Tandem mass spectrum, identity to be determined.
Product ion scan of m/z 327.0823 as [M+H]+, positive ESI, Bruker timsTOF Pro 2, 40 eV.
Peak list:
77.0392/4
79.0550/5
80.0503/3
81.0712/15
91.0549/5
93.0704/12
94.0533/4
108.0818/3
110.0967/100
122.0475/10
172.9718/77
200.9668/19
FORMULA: C13H19BrN4O
SMILES: Cn1ncc(Br)c1CC(=O)N1CC(N)C2(CCC2)C1
